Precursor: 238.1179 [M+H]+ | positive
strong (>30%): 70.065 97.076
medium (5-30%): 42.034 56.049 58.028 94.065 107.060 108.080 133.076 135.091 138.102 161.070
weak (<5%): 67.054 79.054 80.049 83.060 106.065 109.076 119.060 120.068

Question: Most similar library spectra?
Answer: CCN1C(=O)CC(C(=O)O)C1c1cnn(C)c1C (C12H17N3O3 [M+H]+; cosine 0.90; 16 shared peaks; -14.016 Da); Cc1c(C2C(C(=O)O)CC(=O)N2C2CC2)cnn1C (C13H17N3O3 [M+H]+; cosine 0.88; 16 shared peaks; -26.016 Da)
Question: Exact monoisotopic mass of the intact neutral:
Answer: 237.1113
Question: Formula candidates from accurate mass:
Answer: C6H16ClN7O (+0.6 ppm), C9H17F2N3S (-2.1 ppm), C11H15N3O3 (-3.0 ppm), C11H18ClF2N (+4.4 ppm)
Question: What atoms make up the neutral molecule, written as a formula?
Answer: C11H15N3O3
Question: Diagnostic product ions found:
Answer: 70.065 = pyrrolinium (proline/pyrrolidine immonium)
Question: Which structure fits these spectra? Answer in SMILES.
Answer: Cc1c(C2C(C(=O)O)CC(=O)N2C)cnn1C
Question: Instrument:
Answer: Orbitrap ID-X
Question: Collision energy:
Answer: NCE 60%
